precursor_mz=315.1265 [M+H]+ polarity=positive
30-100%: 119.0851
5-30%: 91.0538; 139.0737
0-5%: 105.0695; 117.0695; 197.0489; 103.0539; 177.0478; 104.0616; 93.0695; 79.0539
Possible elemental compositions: C13H16F2N4O3 (+0.6 ppm), C15H20ClFN2O2 (-1.6 ppm), C18H19ClN2O (+2.0 ppm), C16H18N4OS (-2.9 ppm), C17H24Cl2O (-3.8 ppm); 23 CHNOPSFCl formulas within 5 ppm. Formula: C16H18N4OS. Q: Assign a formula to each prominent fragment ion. 119.0851 C9H11+, 117.0695 C9H9+, 105.0695 C8H9+, 91.0538 C7H7+. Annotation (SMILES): Cc1ccc(C)c(CSc2n[nH]c3nc(=O)c(C)c(C)n23)c1. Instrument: Orbitrap ID-X. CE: 60% (normalized).
